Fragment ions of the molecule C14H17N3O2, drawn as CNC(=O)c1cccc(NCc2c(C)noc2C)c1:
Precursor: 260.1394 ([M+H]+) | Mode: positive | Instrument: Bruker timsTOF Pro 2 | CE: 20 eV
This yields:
strong (>30%): 229.0972 [C13H13N2O2+]
medium (5-30%): 110.0605 [C6H8NO+] 201.1023 [C12H13N2O+]
